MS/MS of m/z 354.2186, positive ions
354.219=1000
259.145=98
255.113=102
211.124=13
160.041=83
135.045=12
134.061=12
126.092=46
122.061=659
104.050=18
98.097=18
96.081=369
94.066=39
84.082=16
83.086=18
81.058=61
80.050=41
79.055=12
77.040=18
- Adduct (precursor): [M+H]+
- Formula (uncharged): C21H27N3O2
- Main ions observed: 259.145 C15H19N2O2+, 255.113 C15H15N2O2+, 160.041 C9H6NO2+, 122.061 C7H8NO+, 96.081 C6H10N+
- Any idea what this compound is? 1,5-dimethyl-N-[2-methyl-4-(3-methylpiperidine-1-carbonyl)phenyl]-1H-pyrrole-2-carboxamide
- Putative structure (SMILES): Cc1cc(C(=O)N2CCCC(C)C2)ccc1NC(=O)c1ccc(C)n1C
- MS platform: Bruker timsTOF Pro 2
- Which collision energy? 20/40/60 eV combined
- Collision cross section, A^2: 196.8
